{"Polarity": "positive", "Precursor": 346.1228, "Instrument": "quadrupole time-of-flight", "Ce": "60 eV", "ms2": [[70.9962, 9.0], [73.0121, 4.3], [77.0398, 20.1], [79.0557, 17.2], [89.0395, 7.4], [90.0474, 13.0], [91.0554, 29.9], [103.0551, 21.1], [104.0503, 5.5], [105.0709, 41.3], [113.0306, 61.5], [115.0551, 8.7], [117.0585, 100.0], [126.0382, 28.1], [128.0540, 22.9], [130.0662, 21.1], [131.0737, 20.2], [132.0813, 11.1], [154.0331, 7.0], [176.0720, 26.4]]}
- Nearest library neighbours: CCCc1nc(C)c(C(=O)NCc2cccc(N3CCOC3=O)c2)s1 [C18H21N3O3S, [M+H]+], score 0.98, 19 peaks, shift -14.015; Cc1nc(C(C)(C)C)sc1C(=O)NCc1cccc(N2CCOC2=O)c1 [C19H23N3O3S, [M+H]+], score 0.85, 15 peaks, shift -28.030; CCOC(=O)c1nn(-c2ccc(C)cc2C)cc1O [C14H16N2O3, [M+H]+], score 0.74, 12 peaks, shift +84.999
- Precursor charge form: [M+H]+
- Which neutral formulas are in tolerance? C17H19N3O3S (+2.4 ppm), C9H24ClN7OS2 (-4.9 ppm), C9H15F4N7O3 (-5.0 ppm); 72 CHNOPSFCl formulas within 10 ppm
- Proposed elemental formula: C17H19N3O3S
- Which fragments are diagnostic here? 91.0554 = benzyl/tropylium; 77.0398 = phenyl
- Does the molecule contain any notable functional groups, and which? amide, carbamate, benzene ring, thiazole
- Elucidated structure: O=C1OCCN1c1cccc(CNC(=O)c2sc(CC)nc2C)c1
